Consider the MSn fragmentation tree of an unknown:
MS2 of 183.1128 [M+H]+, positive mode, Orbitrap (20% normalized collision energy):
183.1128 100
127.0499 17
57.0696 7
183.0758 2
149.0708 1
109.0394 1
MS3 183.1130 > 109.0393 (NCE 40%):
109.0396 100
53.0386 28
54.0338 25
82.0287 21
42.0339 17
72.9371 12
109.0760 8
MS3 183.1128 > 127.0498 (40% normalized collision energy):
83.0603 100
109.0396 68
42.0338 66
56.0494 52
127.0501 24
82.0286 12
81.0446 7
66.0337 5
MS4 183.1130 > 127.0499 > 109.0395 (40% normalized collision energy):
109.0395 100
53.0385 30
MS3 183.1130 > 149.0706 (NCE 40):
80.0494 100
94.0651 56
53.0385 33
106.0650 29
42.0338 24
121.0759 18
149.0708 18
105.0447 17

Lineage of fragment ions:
C9H15N2O2+ -(C4H10O)-> C5H5N2O+
C9H15N2O2+ -(C4H8)-> C5H7N2O2+ -(H2O)-> C5H5N2O+
C9H15N2O2+ -(CH6O)-> C8H9N2O+
{"formula": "C9H14N2O2", "smiles": "c1(C(C)(C)C)nn(C)cc1C(=O)O"}
